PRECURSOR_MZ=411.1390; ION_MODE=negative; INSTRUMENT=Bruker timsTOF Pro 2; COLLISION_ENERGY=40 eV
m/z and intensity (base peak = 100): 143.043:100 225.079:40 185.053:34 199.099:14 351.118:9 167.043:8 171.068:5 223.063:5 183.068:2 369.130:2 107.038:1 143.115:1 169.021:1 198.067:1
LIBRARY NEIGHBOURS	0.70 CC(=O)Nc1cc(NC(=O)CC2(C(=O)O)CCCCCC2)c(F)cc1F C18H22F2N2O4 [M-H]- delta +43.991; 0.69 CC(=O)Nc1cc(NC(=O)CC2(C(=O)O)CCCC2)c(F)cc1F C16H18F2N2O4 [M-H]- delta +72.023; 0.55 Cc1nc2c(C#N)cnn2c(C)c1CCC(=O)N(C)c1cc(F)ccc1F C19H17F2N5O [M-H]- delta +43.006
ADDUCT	[M-H]-
NEUTRAL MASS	412.1459
CANDIDATE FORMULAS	C16H29ClF4O3S (+0.2 ppm), C20H18F2N6O2 (+0.8 ppm), C24H22F2O4 (-5.7 ppm), C21H27F2O2PS (+6.1 ppm), C12H25F5N6S2 (-9.6 ppm); 174 CHNOPSFCl formulas within 10 ppm
FORMULA	C20H18F2N6O2
FRAGMENTS	351.118 C18H13F2N6-; 225.079 C12H9N4O-; 223.063 C12H7N4O-; 199.099 C11H11N4-; 185.053 C8H7F2N2O-; 171.068 C9H7N4-; 167.043 C8H5F2N2-; 143.043 C6H5F2N2-
SMILES	CC(=O)Nc1cc(F)c(F)cc1NC(=O)CCc1c(C)nc2c(C#N)cnn2c1C
